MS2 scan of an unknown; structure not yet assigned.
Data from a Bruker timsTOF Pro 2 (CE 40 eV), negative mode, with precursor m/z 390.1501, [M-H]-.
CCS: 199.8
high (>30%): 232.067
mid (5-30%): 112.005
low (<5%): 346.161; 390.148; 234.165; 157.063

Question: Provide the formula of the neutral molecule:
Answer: C19H25N3O4S
Question: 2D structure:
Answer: Cc1c(C(=O)OCC(=O)NC(C)(C)C)sc2nc3n(c(=O)c12)CCCCC3
